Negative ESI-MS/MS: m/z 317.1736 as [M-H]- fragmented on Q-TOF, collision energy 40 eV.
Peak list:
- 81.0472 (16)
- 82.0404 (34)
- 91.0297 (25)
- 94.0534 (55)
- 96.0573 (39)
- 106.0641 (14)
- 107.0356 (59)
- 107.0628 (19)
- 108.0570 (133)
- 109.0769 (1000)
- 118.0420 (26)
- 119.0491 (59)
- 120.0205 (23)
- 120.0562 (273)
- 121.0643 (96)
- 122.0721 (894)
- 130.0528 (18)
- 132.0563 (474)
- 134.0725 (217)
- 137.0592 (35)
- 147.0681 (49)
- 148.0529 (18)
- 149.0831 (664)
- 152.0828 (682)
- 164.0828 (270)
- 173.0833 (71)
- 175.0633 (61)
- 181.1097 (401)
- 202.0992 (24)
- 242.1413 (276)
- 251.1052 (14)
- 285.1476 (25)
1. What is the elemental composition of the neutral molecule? C15H22N6O2
2. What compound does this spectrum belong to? 5-[(2S,4R)-4-methoxy-1-[5-(propan-2-yl)-1H-pyrazole-3-carbonyl]pyrrolidin-2-yl]-3-methyl-1H-1,2,4-triazole
3. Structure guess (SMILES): c1(C)n[nH]c(C2CC(OC)CN2C(=O)c2cc(C(C)C)[nH]n2)n1
